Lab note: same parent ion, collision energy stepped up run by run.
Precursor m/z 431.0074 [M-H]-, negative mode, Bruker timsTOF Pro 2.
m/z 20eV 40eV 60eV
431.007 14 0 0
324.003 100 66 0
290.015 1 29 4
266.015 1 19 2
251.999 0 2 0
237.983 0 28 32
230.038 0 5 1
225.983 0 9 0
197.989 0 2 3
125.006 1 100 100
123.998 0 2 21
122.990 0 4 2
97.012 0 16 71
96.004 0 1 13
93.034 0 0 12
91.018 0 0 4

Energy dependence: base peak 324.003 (C15H12Cl2NOS-) at low CE -> 125.006 (C6H5OS-) at high CE.
formula	C17H18Cl2N2O3S2
smiles	CS(=O)(=O)NCCc1ccc(C(=O)N2CCc3c(ccc(Cl)c3Cl)C2)s1
